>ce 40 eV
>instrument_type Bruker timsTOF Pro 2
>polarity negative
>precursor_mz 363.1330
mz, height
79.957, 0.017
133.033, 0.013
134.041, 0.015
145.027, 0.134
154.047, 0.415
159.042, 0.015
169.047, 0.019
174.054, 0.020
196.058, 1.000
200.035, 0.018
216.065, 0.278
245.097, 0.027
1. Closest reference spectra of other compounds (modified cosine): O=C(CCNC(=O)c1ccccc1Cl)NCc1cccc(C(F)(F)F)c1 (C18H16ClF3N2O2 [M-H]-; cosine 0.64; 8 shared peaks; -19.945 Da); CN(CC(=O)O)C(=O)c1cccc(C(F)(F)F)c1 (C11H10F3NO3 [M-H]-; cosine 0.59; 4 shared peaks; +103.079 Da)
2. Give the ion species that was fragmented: [M-H]-
3. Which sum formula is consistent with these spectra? C19H19F3N2O2
4. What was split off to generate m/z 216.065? C9H9NO
5. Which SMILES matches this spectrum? CC(=O)NC(CC(=O)NCc1ccc(C(F)(F)F)cc1)c1ccccc1
